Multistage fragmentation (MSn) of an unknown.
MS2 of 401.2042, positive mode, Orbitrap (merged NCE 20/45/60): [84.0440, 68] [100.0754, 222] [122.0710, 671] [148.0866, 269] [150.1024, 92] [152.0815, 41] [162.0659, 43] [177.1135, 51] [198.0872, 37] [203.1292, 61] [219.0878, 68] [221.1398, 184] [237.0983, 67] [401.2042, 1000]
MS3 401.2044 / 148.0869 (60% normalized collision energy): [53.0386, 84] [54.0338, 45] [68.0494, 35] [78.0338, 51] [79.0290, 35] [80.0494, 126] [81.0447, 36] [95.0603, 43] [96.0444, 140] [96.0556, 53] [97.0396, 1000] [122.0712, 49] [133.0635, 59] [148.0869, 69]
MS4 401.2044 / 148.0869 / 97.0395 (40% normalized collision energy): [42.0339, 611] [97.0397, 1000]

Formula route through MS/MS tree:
C18H25N8O3+, minus C10H15N5O3 gives C8H10N3+
{"adduct": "[M+H]+", "formula": "C18H24N8O3", "smiles": "n1(C)c(=O)n(C)c(=O)c2c1ncn2CC(O)CN1CCN(c2ncccn2)CC1"}
